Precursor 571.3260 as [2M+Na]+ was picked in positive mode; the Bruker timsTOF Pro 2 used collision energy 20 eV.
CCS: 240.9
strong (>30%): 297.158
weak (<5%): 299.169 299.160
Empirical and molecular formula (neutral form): C16H22N2O2
Composition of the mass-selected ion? C32H44N4NaO4+
